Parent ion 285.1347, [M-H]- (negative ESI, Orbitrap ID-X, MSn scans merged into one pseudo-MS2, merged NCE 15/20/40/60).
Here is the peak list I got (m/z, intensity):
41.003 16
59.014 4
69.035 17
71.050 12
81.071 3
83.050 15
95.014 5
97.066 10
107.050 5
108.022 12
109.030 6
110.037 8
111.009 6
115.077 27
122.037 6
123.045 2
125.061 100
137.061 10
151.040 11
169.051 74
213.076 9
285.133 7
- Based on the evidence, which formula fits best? C14H22O6
- Structure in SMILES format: CCC(C)(C(=O)CC1C(=O)OC(C)(O)C1C)C(=O)OC
- Best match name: methyl 2-ethyl-4-[(3R,4R,5S)-5-hydroxy-4,5-dimethyl-2-oxooxolan-3-yl]-2-methyl-3-oxobutanoate
- Exam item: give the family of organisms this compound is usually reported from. Pleosporaceae
